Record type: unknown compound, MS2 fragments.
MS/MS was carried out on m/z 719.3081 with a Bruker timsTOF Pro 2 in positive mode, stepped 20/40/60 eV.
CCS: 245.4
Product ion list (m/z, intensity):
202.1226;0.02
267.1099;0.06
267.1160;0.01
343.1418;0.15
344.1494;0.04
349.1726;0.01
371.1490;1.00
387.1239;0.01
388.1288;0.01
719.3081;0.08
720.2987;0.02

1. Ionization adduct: [2M+Na]+
2. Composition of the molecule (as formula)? C20H20N4O2
3. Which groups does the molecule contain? amide, benzene ring
4. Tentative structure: CC1c2ccccc2CCN1C(=O)CCn1nnc2ccccc2c1=O
